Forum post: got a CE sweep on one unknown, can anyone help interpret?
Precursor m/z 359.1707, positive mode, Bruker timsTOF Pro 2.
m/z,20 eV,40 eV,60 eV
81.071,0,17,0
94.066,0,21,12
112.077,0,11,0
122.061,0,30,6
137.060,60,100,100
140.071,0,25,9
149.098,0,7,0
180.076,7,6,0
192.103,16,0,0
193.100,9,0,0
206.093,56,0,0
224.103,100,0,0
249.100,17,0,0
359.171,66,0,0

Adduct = [M+H]+
Fragments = 249.100 C11H13N4O3+; 206.093 C10H12N3O2+; 192.103 C11H14NO2+; 137.060 C8H9O2+; 122.061 C7H8NO+; 112.077 C6H10NO+; 94.066 C6H8N+; 81.071 C6H9+
Formula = C18H22N4O4
Smiles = CCc1cc(C)c(C(=O)N2CC(N3CC(c4nc(C)no4)CC3=O)C2)o1
